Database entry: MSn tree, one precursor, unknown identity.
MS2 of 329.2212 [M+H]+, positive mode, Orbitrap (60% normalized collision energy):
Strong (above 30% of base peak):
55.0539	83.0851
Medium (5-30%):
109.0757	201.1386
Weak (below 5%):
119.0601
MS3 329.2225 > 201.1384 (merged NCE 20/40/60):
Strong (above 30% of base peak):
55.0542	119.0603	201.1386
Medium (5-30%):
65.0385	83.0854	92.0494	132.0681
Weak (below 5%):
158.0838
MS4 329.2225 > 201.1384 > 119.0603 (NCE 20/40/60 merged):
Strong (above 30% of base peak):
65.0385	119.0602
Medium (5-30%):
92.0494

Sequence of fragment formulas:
C20H29N2O2+ -(C7H12O2)-> C13H17N2+ -(C6H10)-> C7H7N2+
Suggest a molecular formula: C20H28N2O2
Suggested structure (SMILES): O=C(Nc1ccccc1NC(=O)C1CCCCC1)C1CCCCC1
